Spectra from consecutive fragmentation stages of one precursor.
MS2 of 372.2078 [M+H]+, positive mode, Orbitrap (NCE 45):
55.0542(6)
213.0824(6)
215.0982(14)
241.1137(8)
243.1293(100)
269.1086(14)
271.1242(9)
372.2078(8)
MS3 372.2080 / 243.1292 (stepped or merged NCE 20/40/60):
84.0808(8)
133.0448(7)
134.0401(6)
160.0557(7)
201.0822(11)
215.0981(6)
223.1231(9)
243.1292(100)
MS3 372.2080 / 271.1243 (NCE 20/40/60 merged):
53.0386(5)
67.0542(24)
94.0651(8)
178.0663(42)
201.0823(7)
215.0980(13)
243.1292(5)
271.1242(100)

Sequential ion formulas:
C21H27FN3O2+, minus C6H11NO2 gives C15H16FN2+
C21H27FN3O2+, minus C5H11NO gives C16H16FN2O+
Formula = C21H26FN3O2
Smiles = COCc1cc(N2CCCC(C(=O)NCC3CC3)C2)c2cc(F)ccc2n1
